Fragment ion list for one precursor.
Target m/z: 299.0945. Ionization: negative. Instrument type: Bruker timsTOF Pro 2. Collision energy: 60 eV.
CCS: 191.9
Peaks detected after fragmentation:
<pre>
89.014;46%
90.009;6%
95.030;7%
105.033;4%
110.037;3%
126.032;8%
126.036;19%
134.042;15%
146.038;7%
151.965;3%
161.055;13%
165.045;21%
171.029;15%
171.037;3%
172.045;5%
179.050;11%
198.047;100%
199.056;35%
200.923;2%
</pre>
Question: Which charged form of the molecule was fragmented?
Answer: [M-H]-
Question: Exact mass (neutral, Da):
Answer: 300.1023
Question: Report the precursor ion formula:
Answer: C15H12FN4O2-
Question: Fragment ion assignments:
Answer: 172.045 C10H5FN2-, 161.055 C9H6FN2-, 95.030 C6H4F-
Question: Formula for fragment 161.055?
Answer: C9H6FN2-
Question: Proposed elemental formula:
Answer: C15H13FN4O2
Question: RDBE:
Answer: 11
Question: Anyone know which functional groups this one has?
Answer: carboxylic acid; benzene ring; pyrazole; aryl fluoride
Question: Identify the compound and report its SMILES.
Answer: O=C(O)c1cn(-c2ccc(F)cc2)nc1-c1cn(C)nc1C
